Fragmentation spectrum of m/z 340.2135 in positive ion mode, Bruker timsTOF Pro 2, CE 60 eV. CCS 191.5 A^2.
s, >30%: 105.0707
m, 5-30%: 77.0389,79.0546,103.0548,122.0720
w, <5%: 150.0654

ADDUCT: [M+H]+
FORMULA: C19H25N5O
SMILES: Cc1ccccc1CN1CCN(C(=O)C2CCc3nncn3C2)CC1
